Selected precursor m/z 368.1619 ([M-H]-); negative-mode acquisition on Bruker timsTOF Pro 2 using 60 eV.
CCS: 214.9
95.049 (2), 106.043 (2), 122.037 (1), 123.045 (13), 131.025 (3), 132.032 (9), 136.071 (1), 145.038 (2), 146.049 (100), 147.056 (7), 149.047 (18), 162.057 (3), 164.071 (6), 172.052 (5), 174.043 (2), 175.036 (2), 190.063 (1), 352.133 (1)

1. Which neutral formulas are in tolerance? C20H23N3O4 (+0.9 ppm), C21H24FN3S (+4.5 ppm), C12H25ClF5N5 (-7.3 ppm), C18H22F3N3O2 (+7.5 ppm); 66 CHNOPSFCl formulas within 10 ppm
2. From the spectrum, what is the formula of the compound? C20H23N3O4
3. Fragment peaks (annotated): 172.052 C9H6N3O-; 147.056 C8H7N2O-; 146.049 C8H6N2O-
4. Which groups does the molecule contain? amide, methoxy, benzene ring, imidazole
5. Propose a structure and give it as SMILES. COc1cc(C)c(C(C)NC(=O)c2ccc3[nH]c(=O)n(C)c3c2)cc1OC
